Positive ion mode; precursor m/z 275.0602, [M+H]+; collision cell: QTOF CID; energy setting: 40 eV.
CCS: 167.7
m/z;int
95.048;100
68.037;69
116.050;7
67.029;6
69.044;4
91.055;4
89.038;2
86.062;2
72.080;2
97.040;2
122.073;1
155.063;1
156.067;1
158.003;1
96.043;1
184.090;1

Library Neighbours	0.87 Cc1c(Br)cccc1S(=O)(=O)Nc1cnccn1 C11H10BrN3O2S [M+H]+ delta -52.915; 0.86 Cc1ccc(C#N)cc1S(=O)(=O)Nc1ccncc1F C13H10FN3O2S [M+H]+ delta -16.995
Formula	C12H10N4O2S
Smiles	Cc1cc(C#N)ccc1S(=O)(=O)Nc1cnccn1
